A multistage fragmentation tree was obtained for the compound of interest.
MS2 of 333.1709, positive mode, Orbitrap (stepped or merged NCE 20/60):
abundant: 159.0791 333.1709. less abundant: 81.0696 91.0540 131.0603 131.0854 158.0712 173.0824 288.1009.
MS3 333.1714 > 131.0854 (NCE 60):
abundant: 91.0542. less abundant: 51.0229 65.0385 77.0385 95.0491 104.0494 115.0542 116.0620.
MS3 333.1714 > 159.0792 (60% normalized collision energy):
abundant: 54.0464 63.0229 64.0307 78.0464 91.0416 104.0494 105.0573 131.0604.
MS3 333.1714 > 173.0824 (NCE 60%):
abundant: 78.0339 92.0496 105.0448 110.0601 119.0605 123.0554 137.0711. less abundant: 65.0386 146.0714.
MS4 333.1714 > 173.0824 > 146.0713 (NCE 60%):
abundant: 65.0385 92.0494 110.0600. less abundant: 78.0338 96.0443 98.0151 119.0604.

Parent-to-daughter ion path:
C20H21N4O+ -(C10H10N4O)-> C10H11+
C20H21N4O+ -(C11H12NO)-> C9H9N3+
C20H21N4O+ -(C11H12O)-> C9H9N4+ -(CHN)-> C8H8N3+
- Ion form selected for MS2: [M+H]+
- Neutral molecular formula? C20H20N4O
- Inferred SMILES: c1cc(-n2ccnc2)ncc1CNC(=O)C1(c2ccccc2C)CC1
